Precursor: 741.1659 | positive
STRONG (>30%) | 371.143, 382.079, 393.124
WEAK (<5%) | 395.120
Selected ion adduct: [2M+Na]+. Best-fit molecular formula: C15H13F4N3O3. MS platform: Bruker timsTOF Pro 2. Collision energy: 20 eV. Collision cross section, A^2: 262.1.
